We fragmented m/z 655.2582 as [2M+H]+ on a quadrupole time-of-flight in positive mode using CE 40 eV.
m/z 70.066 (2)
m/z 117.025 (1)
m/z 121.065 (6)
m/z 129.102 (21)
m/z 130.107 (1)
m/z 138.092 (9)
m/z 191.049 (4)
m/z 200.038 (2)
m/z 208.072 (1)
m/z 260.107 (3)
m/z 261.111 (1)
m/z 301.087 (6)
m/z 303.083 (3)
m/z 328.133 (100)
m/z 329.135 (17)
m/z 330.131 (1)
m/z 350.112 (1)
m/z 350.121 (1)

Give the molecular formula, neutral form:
C14H21N3O4S
Annotate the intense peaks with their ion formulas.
138.092 C8H12NO+; 129.102 C6H13N2O+; 121.065 C8H9O+
functional_groups:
lactam, sulfonamide, pyrrolidine, furan
Enter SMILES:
CN1CC(NS(=O)(=O)N2CCCC2c2ccco2)CCC1=O
